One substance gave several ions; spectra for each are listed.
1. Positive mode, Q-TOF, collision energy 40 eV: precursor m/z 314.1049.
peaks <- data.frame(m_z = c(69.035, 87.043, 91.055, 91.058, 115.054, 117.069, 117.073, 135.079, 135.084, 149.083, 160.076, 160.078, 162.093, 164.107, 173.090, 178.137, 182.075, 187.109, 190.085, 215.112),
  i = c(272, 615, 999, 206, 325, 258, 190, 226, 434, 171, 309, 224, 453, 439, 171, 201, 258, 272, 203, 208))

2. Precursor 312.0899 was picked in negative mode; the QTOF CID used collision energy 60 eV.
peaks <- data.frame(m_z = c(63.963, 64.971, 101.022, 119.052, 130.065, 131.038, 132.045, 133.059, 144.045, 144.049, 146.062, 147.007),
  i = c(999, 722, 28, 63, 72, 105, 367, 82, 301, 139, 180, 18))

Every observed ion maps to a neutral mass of 313.0976 from 314.1049 as [M+H]+, 313.0972 from 312.0899 as [M-H]-.
Formula	C14H19NO5S
Fragments	from the [M+H]+ precursor, 164.107 C10H14NO+; 162.093 C10H12NO+; 115.054 C9H7+; 91.055 C7H7+; 87.043 C4H7O2+
Smiles	COc1ccc2c(c1)CN(S(=O)(=O)CCCC(=O)O)CC2
